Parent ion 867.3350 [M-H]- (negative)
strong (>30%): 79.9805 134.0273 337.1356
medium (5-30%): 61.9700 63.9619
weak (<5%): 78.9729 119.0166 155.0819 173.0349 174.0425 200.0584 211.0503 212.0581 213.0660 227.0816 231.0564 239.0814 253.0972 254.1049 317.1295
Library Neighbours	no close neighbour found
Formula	C40H52F4N6O9S
Name	Voxilaprevir
Smiles	CCC1C2CN(C(=O)C(C(C)(C)C)NC(=O)OC3CC3CCCCC(F)(F)c3nc4ccc(OC)cc4nc3O2)C1C(=O)NC1(C(=O)NS(=O)(=O)C2(C)CC2)CC1C(F)F
Instrument	Orbitrap ID-X
Collision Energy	NCE 20/30/60 merged
